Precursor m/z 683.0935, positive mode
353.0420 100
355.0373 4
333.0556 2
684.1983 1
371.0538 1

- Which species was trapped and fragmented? [2M+Na]+
- What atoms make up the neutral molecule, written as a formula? C15H11ClN4O3
- MS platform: Bruker timsTOF Pro 2
- CE: 20 eV
- CCS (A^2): 233.9
